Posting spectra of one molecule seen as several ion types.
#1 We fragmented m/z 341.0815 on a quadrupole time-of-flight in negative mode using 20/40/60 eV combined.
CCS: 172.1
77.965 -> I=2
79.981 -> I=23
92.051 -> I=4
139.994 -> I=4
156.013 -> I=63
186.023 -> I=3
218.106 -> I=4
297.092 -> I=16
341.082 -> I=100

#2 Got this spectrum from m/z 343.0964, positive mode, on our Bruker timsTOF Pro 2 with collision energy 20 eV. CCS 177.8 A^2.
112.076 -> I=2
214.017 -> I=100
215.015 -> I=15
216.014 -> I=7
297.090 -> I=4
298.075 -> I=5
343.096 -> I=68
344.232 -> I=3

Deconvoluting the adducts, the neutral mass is 342.0888 from 341.0815 as [M-H]-; 342.0891 from 343.0964 as [M+H]+.
formula: C14H18N2O6S
fragments: from the [M-H]- precursor, 297.092 C13H17N2O4S-, 156.013 C6H6NO2S-, 139.994 C6H4O2S-, 92.051 C6H6N-, 79.981 H2NO2S-
smiles: C(=O)(O)C1(C)CCN(C(=O)c2cc(S(N)(=O)=O)ccc2OC)C1
name: 1-(2-methoxy-5-sulfamoylbenzoyl)-3-methylpyrrolidine-3-carboxylic acid
